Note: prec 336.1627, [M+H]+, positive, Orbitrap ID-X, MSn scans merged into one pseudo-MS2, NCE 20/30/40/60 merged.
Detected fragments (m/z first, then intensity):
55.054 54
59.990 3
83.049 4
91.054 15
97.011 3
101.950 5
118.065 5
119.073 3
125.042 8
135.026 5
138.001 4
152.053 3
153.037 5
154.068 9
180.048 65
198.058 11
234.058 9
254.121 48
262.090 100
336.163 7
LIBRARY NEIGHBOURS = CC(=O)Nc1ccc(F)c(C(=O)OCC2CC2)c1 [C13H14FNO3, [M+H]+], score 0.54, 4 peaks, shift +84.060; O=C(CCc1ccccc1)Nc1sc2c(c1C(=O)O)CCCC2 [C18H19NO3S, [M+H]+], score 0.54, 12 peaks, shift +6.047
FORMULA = C18H25NO3S
FRAGMENTS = 262.090 C14H16NO2S+, 180.048 C9H10NOS+, 55.054 C4H7+
RDBE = 7
SMILES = C(=O)(OCCCC)c1c(NC(=O)C2CCC2)sc2c1CCCC2
